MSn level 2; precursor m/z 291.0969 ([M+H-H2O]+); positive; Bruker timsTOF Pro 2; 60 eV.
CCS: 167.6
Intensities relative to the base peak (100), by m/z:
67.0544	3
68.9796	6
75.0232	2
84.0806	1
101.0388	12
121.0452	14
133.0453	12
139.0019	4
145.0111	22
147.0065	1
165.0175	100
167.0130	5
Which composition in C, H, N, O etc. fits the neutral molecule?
C15H17FN2O2S
Please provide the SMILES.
O=C(NCc1cc2cc(F)ccc2s1)NCC1(CO)CC1
